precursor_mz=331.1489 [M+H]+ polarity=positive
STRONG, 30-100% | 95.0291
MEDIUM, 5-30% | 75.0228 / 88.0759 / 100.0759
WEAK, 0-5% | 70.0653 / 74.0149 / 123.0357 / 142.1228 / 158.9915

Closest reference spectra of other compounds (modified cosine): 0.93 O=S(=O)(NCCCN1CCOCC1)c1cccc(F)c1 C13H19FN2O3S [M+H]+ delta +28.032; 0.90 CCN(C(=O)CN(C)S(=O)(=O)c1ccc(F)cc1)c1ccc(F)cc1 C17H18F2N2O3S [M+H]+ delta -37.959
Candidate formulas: C15H23FN2O3S (+0.9 ppm), C15H23F5S (-7.4 ppm), C13H27ClO7 (-8.8 ppm); 57 CHNOPSFCl formulas within 10 ppm
From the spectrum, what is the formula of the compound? C15H23FN2O3S
Major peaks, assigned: 95.0291 C6H4F+; 88.0759 C4H10NO+; 75.0228 C6H3+
Predicted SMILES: CC(C)C(CNS(=O)(=O)c1cccc(F)c1)N1CCOCC1
Which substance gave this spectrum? 3-fluoro-N-[3-methyl-2-(morpholin-4-yl)butyl]benzene-1-sulfonamide
Instrument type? Bruker timsTOF Pro 2
Collision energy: 60 eV
Collision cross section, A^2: 173.2
